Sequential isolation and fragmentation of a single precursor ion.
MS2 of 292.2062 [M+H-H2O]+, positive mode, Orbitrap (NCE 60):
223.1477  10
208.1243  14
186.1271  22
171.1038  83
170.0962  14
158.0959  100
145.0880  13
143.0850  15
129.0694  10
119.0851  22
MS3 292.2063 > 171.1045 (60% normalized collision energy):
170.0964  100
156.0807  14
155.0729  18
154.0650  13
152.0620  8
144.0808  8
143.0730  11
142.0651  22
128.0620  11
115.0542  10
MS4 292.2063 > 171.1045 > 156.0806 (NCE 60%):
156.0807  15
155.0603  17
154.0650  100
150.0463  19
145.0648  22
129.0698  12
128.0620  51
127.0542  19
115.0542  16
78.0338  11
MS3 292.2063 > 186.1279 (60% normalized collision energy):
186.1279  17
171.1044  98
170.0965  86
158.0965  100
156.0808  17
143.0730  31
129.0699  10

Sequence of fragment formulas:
C21H26N+ -(C9H13)-> C12H13N+ -(CH3)-> C11H10N+
C21H26N+ -(C8H10)-> C13H16N+
formula: C21H27NO
smiles: Cc1cc(C)cc(C(O)(c2cc(C)cc(C)c2)C2CCCN2)c1
